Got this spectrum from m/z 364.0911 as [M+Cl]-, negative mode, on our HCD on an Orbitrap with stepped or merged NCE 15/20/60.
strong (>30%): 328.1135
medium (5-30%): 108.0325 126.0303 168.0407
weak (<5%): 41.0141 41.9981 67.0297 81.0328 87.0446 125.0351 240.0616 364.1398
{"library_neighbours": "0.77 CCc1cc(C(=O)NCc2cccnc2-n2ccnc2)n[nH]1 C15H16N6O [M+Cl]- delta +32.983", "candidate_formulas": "C13H19N3O7 (-1.8 ppm), C12H22F3N3S2 (+3.0 ppm), C13H25ClFNO3S (-3.3 ppm), C12H22F2NO5P (+4.0 ppm); 25 CHNOPSFCl formulas within 5 ppm", "formula": "C13H19N3O7", "class": "Nucleosides, nucleotides, and analogues > Pyrimidine nucleosides", "groups": "ester; alcohol; pyrimidine", "smiles": "CC(C)C(=O)OCC1OC(n2ccc(NO)nc2=O)C(O)C1O"}
